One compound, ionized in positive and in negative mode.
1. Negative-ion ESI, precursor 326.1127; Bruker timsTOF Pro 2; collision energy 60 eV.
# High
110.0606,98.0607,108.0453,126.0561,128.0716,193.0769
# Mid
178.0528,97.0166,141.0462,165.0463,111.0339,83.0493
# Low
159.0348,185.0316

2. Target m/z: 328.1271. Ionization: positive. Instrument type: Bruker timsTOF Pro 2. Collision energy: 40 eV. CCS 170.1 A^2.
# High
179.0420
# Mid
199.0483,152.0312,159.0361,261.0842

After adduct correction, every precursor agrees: 327.1200 from 326.1127 as [M-H]-; 327.1198 from 328.1271 as [M+H]+.
- Empirical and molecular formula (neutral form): C15H16F3N3O2
- What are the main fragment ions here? from the [M-H]- precursor, 128.0716 C6H10NO2-, 126.0561 C6H8NO2-, 110.0606 C6H8NO-, 108.0453 C6H6NO-, 98.0607 C5H8NO-
- Suggested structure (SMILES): N#Cc1ccc(C(F)(F)F)c(NCC2(C(N)=O)CCOCC2)c1
